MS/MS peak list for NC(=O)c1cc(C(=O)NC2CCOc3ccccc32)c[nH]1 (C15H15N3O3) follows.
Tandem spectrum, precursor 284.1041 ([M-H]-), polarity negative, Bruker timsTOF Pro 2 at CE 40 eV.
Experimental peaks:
- 66.034 (2) (C4H4N-)
- 91.030 (7) (C5H3N2-)
- 93.035 (24) (C6H5O-)
- 108.032 (3) (C5H4N2O-)
- 109.040 (27) (C5H5N2O-)
- 118.030 (42) (C7H4NO-)
- 120.046 (100) (C7H6NO-)
- 152.047 (5) (C6H6N3O2-)
- 170.061 (3)
- 213.066 (2) (C12H9N2O2-)
CCS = 172.9
